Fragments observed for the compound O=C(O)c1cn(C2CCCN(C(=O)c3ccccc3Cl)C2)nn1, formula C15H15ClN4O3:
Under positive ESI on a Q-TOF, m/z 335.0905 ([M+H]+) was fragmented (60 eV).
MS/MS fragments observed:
74.015|4 <C6H2+>
75.023|19 <C6H3+>
111.000|100 <C6H4Cl+>
138.995|95 <C7H4ClO+>
CCS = 171.1
